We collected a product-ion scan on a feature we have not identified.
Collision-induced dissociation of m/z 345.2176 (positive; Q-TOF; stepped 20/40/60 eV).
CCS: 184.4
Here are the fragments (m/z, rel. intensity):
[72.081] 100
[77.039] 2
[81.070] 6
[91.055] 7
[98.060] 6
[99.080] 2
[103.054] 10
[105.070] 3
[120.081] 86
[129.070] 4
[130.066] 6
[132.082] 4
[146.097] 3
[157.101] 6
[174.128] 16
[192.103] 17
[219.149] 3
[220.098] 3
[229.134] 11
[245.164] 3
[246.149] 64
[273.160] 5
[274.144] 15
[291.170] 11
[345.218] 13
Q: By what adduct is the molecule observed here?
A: [M+H]+
Q: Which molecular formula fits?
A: C20H28N2O3
Q: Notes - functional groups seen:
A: amide, benzene ring, pyrrolidine
Q: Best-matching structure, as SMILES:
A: CC(OCC1CC1)C(=O)NC(Cc1ccccc1)C(=O)N1CCCC1
